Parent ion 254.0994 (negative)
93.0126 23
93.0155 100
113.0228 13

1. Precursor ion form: [M-H]-
2. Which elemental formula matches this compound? C13H15F2NO2
3. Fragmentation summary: 113.0228 C6H3F2-; 93.0126 C6H2F-
4. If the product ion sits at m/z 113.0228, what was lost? C7H11NO2
5. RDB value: 6
6. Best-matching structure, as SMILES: CC(c1cc(F)ccc1F)N1CCC(C(=O)O)C1
7. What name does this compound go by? 1-[1-(2,5-difluorophenyl)ethyl]pyrrolidine-3-carboxylic acid
8. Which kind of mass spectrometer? Bruker timsTOF Pro 2
9. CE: 60 eV
10. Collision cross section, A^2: 162.9
